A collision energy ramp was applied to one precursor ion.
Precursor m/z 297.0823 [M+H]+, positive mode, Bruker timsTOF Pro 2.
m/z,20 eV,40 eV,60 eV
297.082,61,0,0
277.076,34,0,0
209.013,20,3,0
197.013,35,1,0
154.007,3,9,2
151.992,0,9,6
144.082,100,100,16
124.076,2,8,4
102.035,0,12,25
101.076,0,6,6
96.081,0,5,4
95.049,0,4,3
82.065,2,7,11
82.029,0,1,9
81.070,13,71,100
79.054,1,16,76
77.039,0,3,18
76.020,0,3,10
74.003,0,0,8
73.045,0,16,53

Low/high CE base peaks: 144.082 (C7H11FNO+) / 81.070 (C6H9+).
{"fragments": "277.076 C12H13N4O2S+, 209.013 C7H5N4O2S+, 197.013 C6H5N4O2S+, 144.082 C7H11FNO+, 82.065 C5H8N+, 81.070 C6H9+, 79.054 C6H7+, 77.039 C6H5+", "formula": "C12H13FN4O2S", "smiles": "CC1(F)CCN(C(=O)c2nnc(-c3cscn3)o2)CC1"}
